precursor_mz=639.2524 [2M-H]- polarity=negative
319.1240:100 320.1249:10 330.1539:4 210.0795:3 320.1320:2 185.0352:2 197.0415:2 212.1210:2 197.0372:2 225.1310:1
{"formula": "C15H20N4O2S", "smiles": "CNS(=O)(=O)c1ccc(N2CCCC(c3ccn[nH]3)C2)cc1", "instrument": "Bruker timsTOF Pro 2", "collision_energy": "20/40/60 eV combined", "ccs": "239.6"}
